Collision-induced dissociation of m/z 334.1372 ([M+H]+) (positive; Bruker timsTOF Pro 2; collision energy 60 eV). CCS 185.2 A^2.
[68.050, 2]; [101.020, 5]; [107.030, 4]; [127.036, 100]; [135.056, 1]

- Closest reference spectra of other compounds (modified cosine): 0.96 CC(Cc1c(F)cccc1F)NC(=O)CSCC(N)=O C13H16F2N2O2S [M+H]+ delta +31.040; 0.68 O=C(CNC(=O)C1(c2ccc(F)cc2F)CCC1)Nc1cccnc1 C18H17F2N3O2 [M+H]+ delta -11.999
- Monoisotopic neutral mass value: 333.1289
- Candidate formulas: C17H17F2N3O2 (+3.1 ppm), C14H21ClF5N (+5.0 ppm), C11H22ClF2N3O4 (+9.7 ppm); 52 CHNOPSFCl formulas within 10 ppm
- State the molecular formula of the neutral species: C17H17F2N3O2
- Annotated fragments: 127.036 C7H5F2+
- Deduced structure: C(C)C(NC(=O)c1cc(=O)[nH]c(C2CC2)n1)c1cc(F)ccc1F
